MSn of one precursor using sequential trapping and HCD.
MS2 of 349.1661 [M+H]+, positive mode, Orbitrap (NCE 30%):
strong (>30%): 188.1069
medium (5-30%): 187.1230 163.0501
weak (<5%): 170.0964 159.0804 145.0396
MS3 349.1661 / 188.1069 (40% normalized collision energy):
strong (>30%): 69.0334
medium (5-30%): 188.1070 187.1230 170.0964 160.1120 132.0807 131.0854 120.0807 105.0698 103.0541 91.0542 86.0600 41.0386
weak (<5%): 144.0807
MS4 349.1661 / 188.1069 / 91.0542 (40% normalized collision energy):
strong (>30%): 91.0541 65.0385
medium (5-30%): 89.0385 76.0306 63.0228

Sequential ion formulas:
C20H21N4O2+, minus C8H7N3O gives C12H14NO+, minus C5H7NO gives C7H7+
Formula	C20H20N4O2
Smiles	O=C(NC(CN1CCCC1=O)c1ccccc1)c1cccc2cn[nH]c12
